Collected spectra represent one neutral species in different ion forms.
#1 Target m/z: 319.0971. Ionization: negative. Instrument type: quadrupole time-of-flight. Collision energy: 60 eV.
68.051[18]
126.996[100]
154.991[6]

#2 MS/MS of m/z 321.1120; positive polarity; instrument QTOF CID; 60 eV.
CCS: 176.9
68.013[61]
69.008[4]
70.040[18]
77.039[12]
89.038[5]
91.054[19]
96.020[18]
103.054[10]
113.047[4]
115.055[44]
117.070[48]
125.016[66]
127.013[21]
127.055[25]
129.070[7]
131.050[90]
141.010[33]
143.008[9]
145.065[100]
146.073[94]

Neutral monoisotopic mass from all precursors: 320.1044 from 319.0971 as [M-H]-; 320.1047 from 321.1120 as [M+H]+.
What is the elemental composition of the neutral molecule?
C15H17ClN4O2
Assigned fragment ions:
from the [M+H]+ precursor, 145.065 C10H9O+; 131.050 C9H7O+; 125.016 C7H6Cl+; 117.070 C9H9+; 68.013 C3H2NO+
What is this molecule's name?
N-(9-chloro-2,3,4,5-tetrahydro-1-benzoxepin-5-yl)-1-ethyl-1H-1,2,3-triazole-5-carboxamide
Compound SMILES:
CCn1nncc1C(=O)NC1CCCOc2c(Cl)cccc21
